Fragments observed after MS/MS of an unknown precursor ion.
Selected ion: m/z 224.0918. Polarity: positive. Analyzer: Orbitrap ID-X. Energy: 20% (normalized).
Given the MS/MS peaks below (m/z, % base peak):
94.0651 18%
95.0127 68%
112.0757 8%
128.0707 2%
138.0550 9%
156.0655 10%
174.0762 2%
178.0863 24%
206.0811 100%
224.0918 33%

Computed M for [M+H]+: 224.0918 - 1.0073 = 223.0845
Got 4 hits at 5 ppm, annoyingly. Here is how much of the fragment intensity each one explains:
C11H13NO4 +0.3 ppm, 100%
C9H15F2NOS +1.3 ppm, 57%
C8H14FNO5 -4.8 ppm, 5%
Unlike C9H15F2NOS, C11H13NO4 can explain m/z 95.0127, namely as C5H3O2+.
Fragment-based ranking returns C11H13NO4; error = +0.3 ppm, RDBE = 6.
Breaking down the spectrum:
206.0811 C11H12NO3+, loss of water (H2O)
178.0863 C10H12NO2+, loss of formic acid (or H2O + CO) (CH2O2)
156.0655 C7H10NO3+, loss of C4H4O
138.0550 C7H8NO2+, loss of C4H6O2
112.0757 C6H10NO+, loss of C5H4O3
95.0127 C5H3O2+, loss of C6H11NO2
94.0651 C6H8N+, loss of C5H6O4
Verdict: O=C(O)C1CCCN(C(=O)c2ccco2)C1 (formula C11H13NO4).
